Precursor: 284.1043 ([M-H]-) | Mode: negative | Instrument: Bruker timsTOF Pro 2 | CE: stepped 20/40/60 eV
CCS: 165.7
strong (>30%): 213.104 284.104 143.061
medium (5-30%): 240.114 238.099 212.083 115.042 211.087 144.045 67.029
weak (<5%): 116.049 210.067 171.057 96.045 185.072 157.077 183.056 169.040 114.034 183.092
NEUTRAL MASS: 285.1113
PRECURSOR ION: C15H14N3O3-
FRAGMENTS: 240.114 C14H14N3O-, 238.099 C14H12N3O-, 213.104 C13H13N2O-, 212.083 C12H10N3O-, 211.087 C13H11N2O-, 144.045 C9H6NO-, 143.061 C9H7N2-, 67.029 C3H3N2-
NEUTRAL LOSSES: CO2 (carbon dioxide) to 240.114, CH2O2 (formic acid (or H2O + CO)) to 238.099
FORMULA: C15H15N3O3
RDBE: 10
GROUPS: carboxylic acid, amide, benzene ring, pyrrolidine, pyrazole
NAME: 1-[3-(1H-pyrazol-1-yl)benzoyl]pyrrolidine-2-carboxylic acid
SMILES: O=C(O)C1CCCN1C(=O)c1cccc(-n2cccn2)c1
